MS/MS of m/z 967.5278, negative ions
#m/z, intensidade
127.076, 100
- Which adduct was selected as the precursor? [M+HCOO]-
- Suggest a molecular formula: C49H78O16
- Determine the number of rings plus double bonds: 11
- Biosynthetic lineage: Terpenoids; Steroids
- What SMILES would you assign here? COC1CC(OC2C(C)OC(OC3C(C)OC(OC4CCC5(C)C(=CCC6(O)C5CC(OC(=O)C=C(C)C(C)C)C5(C)C(O)(C(C)=O)CCC65O)C4)CC3OC)CC2OC)OC(C)C1O
- Known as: Qingyangshengenin B
- Has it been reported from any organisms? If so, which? Cynanchum caudatum, Cynanchum boudieri and 1 more
- Instrument: Orbitrap ID-X
- CE: NCE 20
